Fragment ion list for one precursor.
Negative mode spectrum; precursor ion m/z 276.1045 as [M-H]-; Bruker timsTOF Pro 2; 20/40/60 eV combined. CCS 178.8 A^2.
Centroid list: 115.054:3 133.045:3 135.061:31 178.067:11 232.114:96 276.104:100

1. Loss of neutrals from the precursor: CO2 (carbon dioxide) to 232.114
2. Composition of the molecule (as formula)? C15H16FNO3
3. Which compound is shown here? 1-[2-(3-fluorophenyl)cyclopropanecarbonyl]pyrrolidine-3-carboxylic acid
4. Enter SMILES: O=C(O)C1CCN(C(=O)C2CC2c2cccc(F)c2)C1
